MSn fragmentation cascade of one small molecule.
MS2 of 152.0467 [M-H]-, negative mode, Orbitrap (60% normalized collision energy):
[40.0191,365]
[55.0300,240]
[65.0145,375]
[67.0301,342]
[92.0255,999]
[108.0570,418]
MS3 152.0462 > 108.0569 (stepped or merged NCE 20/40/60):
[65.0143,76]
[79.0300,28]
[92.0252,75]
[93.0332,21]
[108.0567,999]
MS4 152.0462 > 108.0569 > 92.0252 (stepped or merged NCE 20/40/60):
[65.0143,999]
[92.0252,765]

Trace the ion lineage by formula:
C6H6N3O2- -(CO2)-> C5H6N3- -(CH4)-> C4H2N3-
FORMULA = C6H7N3O2
SMILES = CNc1cnc(C(=O)O)cn1
